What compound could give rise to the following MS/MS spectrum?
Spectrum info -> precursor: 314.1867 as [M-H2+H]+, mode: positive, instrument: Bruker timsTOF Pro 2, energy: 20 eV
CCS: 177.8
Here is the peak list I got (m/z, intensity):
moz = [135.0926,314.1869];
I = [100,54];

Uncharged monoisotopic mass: 315.1947. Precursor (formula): C18H24N3O2+. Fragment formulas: 135.0926 C8H11N2+. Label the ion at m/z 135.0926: C8H11N2+. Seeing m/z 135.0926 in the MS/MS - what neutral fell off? C10H13NO2. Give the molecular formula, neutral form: C18H25N3O2. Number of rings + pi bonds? 8. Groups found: amide; lactam; aniline nitrogen; benzene ring; piperidine. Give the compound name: 3-methyl-5-[2-(4-methylpiperidin-1-yl)-2-oxoethyl]-2,3,4,5-tetrahydro-1H-1,5-benzodiazepin-2-one. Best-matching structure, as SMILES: CC1CCN(C(=O)CN2CC(C)C(=O)Nc3ccccc32)CC1.
